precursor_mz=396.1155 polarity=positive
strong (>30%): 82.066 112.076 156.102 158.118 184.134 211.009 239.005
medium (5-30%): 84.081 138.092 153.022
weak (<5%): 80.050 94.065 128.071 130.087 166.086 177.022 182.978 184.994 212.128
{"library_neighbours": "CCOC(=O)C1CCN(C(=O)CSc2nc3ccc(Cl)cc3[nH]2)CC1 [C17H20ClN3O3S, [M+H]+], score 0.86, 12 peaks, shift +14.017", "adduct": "[M+H]+", "formula": "C18H22ClN3O3S", "fragments": "239.005 C10H8ClN2OS+; 211.009 C9H8ClN2S+; 184.134 C10H18NO2+; 158.118 C8H16NO2+; 156.102 C8H14NO2+; 112.076 C6H10NO+; 84.081 C5H10N+; 82.066 C5H8N+", "diagnostic_ions": "84.081 = tetrahydropyridinium (piperidine type)", "smiles": "CCOC(=O)C1CCN(C(=O)C(C)Sc2nc3ccc(Cl)cc3[nH]2)CC1", "instrument": "Bruker timsTOF Pro 2", "collision_energy": "40 eV", "ccs": "199.8"}
